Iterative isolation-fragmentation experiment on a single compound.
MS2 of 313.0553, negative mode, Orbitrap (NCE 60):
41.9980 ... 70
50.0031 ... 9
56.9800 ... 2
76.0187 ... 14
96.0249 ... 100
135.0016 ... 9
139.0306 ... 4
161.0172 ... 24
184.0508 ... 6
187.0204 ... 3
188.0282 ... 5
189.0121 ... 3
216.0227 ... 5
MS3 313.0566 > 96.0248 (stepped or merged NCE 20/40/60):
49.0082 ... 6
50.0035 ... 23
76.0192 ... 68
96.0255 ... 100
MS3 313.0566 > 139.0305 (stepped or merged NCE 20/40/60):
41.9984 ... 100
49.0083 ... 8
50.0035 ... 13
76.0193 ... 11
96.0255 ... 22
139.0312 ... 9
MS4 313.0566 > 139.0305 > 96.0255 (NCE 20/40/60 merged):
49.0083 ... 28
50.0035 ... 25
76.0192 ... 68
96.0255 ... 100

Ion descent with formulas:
C15H10FN4OS- -(C10H7N3OS)-> C5H3FN-
1. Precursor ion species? [M-H]-
2. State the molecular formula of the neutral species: C15H11FN4OS
3. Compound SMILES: c1cnc(-c2ccsc2)c(CNC(=O)c2cncc(F)c2)n1
